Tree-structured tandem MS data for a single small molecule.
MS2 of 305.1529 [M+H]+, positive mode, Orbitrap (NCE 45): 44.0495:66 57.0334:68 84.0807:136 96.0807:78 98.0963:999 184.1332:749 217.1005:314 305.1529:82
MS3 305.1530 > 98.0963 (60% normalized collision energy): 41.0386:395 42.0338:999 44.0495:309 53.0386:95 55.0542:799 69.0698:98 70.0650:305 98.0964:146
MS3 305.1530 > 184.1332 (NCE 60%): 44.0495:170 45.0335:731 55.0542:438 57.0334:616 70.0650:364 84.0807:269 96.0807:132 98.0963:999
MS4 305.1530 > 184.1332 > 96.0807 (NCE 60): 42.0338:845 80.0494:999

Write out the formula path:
C13H25N2O4S+ -(C7H13NO4S)-> C6H12N+
C13H25N2O4S+ -(C3H7NO2S)-> C10H18NO2+ -(C4H8O2)-> C6H10N+
{"formula": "C13H24N2O4S", "smiles": "O=S(=O)(NC1CCCN(CC2COCCO2)C1)C1CC1"}
